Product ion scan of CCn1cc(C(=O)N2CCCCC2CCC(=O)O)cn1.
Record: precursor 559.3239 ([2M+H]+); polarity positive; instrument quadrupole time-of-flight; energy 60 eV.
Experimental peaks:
Abundant [above 30% of base peak]: 123.056 [C6H7N2O+]
Less abundant [5-30%]: 140.108 [C8H14NO+]
Low abundance [below 5%]: 95.025 [C4H3N2O+],123.103 [C8H13N+]
Collision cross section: 225.0
